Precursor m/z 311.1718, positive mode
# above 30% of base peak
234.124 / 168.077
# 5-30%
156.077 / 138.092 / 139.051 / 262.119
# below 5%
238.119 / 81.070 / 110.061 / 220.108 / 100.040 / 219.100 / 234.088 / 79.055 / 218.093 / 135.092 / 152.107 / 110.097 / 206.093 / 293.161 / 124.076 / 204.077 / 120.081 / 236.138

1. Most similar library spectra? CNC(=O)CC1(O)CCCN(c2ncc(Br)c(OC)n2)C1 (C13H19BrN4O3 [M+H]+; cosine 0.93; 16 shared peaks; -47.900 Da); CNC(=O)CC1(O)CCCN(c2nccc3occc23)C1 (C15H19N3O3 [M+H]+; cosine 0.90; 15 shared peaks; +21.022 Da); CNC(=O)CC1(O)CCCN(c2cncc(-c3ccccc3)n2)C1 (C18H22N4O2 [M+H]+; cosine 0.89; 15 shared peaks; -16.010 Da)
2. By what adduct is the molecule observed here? [M+H]+
3. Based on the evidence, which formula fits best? C14H22N4O4
4. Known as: 2-[1-(4,6-dimethoxypyrimidin-2-yl)-3-hydroxypiperidin-3-yl]-N-methylacetamide
5. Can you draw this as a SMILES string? CNC(=O)CC1(O)CCCN(c2nc(OC)cc(OC)n2)C1
6. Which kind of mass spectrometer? Bruker timsTOF Pro 2
7. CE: 40 eV
8. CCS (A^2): 168.5
